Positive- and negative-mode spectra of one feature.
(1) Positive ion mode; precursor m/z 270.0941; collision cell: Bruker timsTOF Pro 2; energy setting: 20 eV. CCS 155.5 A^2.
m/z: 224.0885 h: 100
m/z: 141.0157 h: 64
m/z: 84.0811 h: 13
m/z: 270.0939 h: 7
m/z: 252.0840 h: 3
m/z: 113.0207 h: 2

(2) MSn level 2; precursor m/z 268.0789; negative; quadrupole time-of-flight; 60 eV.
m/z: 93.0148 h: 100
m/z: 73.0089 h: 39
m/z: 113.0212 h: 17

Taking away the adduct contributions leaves 269.0868 from 270.0941 as [M+H]+; 269.0862 from 268.0789 as [M-H]-.
Based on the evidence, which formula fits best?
C13H13F2NO3
MS2 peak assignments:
from the [M+H]+ precursor, 224.0885 C12H12F2NO+, 141.0157 C7H3F2O+, 84.0811 C5H10N+
Elucidated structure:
O=C(O)C1CCCCN1C(=O)c1cc(F)cc(F)c1
Record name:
1-(3,5-difluorobenzoyl)piperidine-2-carboxylic acid
